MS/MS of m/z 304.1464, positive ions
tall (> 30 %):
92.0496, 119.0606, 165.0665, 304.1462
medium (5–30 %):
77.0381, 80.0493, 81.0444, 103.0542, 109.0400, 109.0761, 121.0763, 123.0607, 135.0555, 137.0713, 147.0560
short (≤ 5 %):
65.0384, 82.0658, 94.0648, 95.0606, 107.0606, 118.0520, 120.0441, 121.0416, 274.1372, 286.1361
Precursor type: [M+H]+. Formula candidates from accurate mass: C11H21F4N3S (-0.4 ppm), C17H22NO2P (+1.0 ppm), C16H18FN3O2 (+2.7 ppm), C10H20F3N3O4 (-4.8 ppm), C11H24F2NO4P (-6.5 ppm); 27 CHNOPSFCl formulas within 10 ppm. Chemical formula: C16H18FN3O2. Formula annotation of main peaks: 165.0665 C8H9N2O2+, 119.0606 C7H7N2+, 92.0496 C6H6N+. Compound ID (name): N-[2-(3-fluorophenyl)ethyl]-3-(oxolan-3-yl)-1H-pyrazole-4-carboxamide. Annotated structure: O=C(NCCc1cccc(F)c1)c1c[nH]nc1C1CCOC1. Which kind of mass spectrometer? Bruker timsTOF Pro 2. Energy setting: 20/40/60 eV combined. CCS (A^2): 169.2.
